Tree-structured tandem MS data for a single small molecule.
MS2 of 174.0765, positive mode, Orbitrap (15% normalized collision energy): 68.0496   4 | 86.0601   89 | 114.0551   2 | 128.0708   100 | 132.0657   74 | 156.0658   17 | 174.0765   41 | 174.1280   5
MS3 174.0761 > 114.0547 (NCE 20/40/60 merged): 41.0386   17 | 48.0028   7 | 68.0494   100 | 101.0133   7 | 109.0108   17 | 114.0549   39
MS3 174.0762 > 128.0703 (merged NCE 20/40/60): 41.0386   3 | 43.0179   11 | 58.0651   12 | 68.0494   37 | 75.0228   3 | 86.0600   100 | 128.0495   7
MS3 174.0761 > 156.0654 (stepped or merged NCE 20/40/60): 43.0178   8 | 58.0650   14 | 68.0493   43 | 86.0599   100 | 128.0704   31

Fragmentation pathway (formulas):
C7H12NO4+ -(C2H4O2)-> C5H8NO2+
C7H12NO4+ -(CH2O2)-> C6H10NO2+
C7H12NO4+ -(H2O)-> C7H10NO3+
Q: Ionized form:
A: [M+H]+
Q: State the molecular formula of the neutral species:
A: C7H11NO4
Q: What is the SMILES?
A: CC(=O)N1CC(O)CC1C(=O)O
